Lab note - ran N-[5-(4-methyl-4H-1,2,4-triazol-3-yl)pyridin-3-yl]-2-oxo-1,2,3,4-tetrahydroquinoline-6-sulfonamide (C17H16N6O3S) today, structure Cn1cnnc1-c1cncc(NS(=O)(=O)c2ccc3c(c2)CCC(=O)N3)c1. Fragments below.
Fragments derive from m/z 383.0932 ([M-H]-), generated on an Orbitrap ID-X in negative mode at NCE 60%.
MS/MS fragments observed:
30-100%: m/z 174.0778 [C8H8N5-]
5-30%: m/z 118.0403 144.0446 146.0605 [C9H8NO-] 159.0545 162.0555 172.0623 [C8H6N5-] 173.0710 210.0229 [C9H8NO3S-] 236.0818 263.0941 303.0997 317.1156 319.1314 327.0551 383.0935 [C17H15N6O3S-]
